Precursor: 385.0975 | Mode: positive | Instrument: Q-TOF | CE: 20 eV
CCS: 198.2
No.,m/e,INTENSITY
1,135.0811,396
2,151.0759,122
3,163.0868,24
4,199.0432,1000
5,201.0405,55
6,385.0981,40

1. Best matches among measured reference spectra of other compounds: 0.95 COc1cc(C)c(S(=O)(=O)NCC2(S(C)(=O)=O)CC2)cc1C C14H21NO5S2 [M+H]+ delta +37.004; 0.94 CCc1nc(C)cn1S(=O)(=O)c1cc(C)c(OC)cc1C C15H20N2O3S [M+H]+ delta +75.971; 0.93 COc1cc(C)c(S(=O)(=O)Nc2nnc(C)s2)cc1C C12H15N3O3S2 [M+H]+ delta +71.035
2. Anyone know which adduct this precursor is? [M+H]+
3. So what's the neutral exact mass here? 384.0892
4. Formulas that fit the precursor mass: C18H16N4O4S (+2.6 ppm), C13H17ClN8O2S (+4.8 ppm), C18H19ClF2N2OS (+7.2 ppm); 180 CHNOPSFCl formulas within 10 ppm
5. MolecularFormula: C18H16N4O4S
6. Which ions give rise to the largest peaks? 199.0432 C9H11O3S+, 135.0811 C9H11O+
7. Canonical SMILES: COc1cc(C)c(S(=O)(=O)Nc2nnc(-c3cccc(C#N)c3)o2)cc1C
8. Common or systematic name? N-[5-(3-cyanophenyl)-1,3,4-oxadiazol-2-yl]-4-methoxy-2,5-dimethylbenzene-1-sulfonamide
